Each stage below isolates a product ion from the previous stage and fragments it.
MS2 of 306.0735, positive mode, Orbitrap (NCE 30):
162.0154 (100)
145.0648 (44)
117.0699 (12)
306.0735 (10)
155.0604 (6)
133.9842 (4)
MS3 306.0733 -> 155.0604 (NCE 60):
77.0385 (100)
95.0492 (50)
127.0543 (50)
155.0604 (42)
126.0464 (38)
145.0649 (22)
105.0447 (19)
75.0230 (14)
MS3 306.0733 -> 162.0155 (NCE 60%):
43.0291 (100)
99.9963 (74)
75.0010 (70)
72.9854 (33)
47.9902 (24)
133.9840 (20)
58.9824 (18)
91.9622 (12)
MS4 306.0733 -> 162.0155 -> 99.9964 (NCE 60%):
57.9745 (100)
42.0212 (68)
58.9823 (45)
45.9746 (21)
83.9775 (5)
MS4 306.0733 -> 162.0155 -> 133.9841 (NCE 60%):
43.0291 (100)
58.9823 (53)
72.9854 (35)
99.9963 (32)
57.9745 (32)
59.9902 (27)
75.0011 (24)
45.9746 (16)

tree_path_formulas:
C14H16N3OS2+ -(C10H8O)-> C4H8N3S2+ -(C2H6S)-> C2H2N3S+
C14H16N3OS2+ -(C10H8O)-> C4H8N3S2+ -(C2H4)-> C2H4N3S2+
adduct: [M+H]+
formula: C14H15N3OS2
smiles: CCSc1nnc(NC(=O)C2CC2c2ccccc2)s1
name: N-[5-(ethylsulfanyl)-1,3,4-thiadiazol-2-yl]-2-phenylcyclopropanecarboxamide
